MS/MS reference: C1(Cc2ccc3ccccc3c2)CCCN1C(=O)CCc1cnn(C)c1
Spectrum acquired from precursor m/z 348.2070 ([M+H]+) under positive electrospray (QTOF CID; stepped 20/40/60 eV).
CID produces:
70.0656;38 95.0608;47 109.0765;3 137.0714;12 141.0705;24 165.0706;3
167.0855;4 195.1173;6 212.1441;36 348.2079;100
Ion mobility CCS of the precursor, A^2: 175.8
